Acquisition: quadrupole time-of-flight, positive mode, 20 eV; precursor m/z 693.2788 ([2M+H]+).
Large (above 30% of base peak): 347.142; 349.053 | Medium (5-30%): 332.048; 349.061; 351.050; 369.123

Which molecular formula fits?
C18H22N2O3S
Q: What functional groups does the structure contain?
sulfone; urea; benzene ring; pyrrolidine
Identity:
3-methanesulfonyl-N-[1-(naphthalen-2-yl)ethyl]pyrrolidine-1-carboxamide
Canonical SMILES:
CC(NC(=O)N1CCC(S(C)(=O)=O)C1)c1ccc2ccccc2c1
